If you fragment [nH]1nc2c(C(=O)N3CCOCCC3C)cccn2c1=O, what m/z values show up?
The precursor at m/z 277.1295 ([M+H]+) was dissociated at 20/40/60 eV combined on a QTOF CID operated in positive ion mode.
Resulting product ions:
[78.035, 15] (C5H4N+)
[118.041, 9] (C6H4N3+)
[161.047, 21] (C7H5N4O+)
[162.031, 46] (C7H4N3O2+)
[180.041, 11]
[205.073, 49] (C9H9N4O2+)
[223.084, 17] (C9H11N4O3+)
[277.130, 100] (C13H17N4O3+)
